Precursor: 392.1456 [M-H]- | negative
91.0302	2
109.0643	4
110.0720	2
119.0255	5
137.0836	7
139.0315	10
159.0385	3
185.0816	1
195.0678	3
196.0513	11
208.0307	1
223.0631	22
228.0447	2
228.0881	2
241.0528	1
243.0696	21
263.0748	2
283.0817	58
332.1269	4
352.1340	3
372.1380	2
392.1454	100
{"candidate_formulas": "C17H18F3N7O (+1.0 ppm), C14H28ClN7S2 (-1.9 ppm), C15H28F4NO2PS (+3.6 ppm), C17H28ClNO7 (-6.5 ppm), C10H23F3N7O4P (+7.0 ppm); 116 CHNOPSFCl formulas within 10 ppm", "formula": "C17H18F3N7O", "fragments": "283.0817 C12H10F3N4O-, 243.0696 C12H8FN4O-, 196.0513 C11H6N3O-", "smiles": "CCc1nc(CN2CCC(c3nc(-c4ccncc4)no3)(C(F)(F)F)C2)n[nH]1", "instrument": "Bruker timsTOF Pro 2", "collision_energy": "20/40/60 eV combined", "ccs": "183.3"}
